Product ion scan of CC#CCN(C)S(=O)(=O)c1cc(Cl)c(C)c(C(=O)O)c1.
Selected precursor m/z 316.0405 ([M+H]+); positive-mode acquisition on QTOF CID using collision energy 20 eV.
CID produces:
[169.0055,12%] <C8H6ClO2+>; [197.0117,7%]; [232.9675,77%] <C8H6ClO4S+>; [245.9987,6%] <C9H9ClNO3S+>; [264.0099,100%] <C9H11ClNO4S+>
